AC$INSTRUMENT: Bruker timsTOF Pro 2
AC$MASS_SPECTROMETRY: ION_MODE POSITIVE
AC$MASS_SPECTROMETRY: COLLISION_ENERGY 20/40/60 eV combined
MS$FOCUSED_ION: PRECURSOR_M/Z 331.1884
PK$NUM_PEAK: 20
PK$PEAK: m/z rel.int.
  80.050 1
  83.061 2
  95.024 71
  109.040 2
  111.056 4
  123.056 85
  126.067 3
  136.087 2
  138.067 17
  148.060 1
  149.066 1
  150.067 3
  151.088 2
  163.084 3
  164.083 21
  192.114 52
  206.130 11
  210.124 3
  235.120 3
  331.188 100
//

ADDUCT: [M+H]+
NEUTRAL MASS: 330.1804
PRECURSOR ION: C16H23N6O2+
FRAGMENTS: 192.114 C10H14N3O+; 123.056 C6H7N2O+; 95.024 C4H3N2O+
FORMULA: C16H22N6O2
RDBE: 9
GROUPS: amide, aniline nitrogen, piperidine, pyrazole
SMILES: CCn1cc(C(=O)NC2CCCN(c3nccn(C)c3=O)C2)cn1
NAME: 1-ethyl-N-[1-(4-methyl-3-oxo-3,4-dihydropyrazin-2-yl)piperidin-3-yl]-1H-pyrazole-4-carboxamide
